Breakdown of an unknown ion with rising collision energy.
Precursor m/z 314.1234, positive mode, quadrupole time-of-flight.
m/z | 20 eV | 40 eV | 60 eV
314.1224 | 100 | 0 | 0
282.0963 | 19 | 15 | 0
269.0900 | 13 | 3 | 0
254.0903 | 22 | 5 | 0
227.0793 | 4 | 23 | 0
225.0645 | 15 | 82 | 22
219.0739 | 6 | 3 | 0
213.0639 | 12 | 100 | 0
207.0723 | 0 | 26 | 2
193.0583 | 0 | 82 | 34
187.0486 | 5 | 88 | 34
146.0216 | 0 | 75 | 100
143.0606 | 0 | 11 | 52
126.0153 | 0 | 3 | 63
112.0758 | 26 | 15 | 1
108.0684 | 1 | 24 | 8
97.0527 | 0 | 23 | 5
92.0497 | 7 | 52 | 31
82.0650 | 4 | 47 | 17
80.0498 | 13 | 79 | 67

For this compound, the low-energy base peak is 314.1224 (C13H15F3N5O+) and the high-energy base peak is 146.0216 (C6H3F3N+).
1. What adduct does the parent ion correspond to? [M+H]+
2. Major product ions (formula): 282.0963 C12H11F3N5+, 227.0793 C11H10F3N2+, 225.0645 C11H8F3N2+, 213.0639 C10H8F3N2+, 207.0723 C11H9F2N2+, 187.0486 C8H6F3N2+, 146.0216 C6H3F3N+, 143.0606 C9H7N2+
3. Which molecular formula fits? C13H14F3N5O
4. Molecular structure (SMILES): COC1CN(c2cccc(C(F)(F)F)n2)CC1c1c[nH]nn1
5. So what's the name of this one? 2-[(3S,4S)-3-methoxy-4-(1H-1,2,3-triazol-4-yl)pyrrolidin-1-yl]-6-(trifluoromethyl)pyridine
